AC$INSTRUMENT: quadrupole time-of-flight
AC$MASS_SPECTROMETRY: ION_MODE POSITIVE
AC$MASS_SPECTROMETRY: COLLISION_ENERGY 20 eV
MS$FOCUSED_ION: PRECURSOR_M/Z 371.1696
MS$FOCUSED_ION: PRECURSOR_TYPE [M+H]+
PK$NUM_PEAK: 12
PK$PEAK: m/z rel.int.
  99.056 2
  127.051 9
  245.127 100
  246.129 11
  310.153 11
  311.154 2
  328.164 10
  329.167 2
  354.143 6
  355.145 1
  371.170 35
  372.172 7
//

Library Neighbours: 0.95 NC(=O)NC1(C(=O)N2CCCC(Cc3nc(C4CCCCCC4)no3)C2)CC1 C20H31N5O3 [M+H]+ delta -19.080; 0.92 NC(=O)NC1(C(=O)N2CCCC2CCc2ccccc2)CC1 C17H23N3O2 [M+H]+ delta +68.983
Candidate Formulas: C12H27FN6O2S2 (+0.6 ppm), C17H21F3N4O2 (+1.8 ppm), C13H23N8O3P (-2.0 ppm), C12H28ClN6O3P (-7.0 ppm), C16H29Cl2FN2O2 (+8.9 ppm); 79 CHNOPSFCl formulas within 10 ppm
Formula: C17H21F3N4O2
Fragments: 328.164 C16H21F3N3O+; 310.153 C16H19F3N3+; 245.127 C12H16F3N2+
Neutral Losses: CHNO (isocyanic acid) to 328.164
Name: [1-(4-{[3-(trifluoromethyl)phenyl]methyl}piperazine-1-carbonyl)cyclopropyl]urea
Smiles: C(N)(=O)NC1(C(=O)N2CCN(Cc3cccc(C(F)(F)F)c3)CC2)CC1
